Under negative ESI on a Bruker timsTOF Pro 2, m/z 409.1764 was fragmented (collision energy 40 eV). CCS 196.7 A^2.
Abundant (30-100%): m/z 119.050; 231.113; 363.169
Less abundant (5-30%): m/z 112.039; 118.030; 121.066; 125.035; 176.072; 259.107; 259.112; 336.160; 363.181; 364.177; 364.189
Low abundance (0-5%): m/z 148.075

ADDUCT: [M+HCOO]-
FORMULA: C22H24N2O3
FRAGMENTS: 363.169 C22H23N2O3-, 336.160 C21H22NO3-, 259.107 C14H15N2O3-, 231.113 C13H15N2O2-, 119.050 C8H7O-
GROUPS: amide; lactam; phenol; benzene ring
SMILES: Cc1ccc(CN2C(=O)CCC2C(=O)N2CCc3cc(O)ccc3C2)cc1
NAME: 5-(6-hydroxy-1,2,3,4-tetrahydroisoquinoline-2-carbonyl)-1-[(4-methylphenyl)methyl]pyrrolidin-2-one
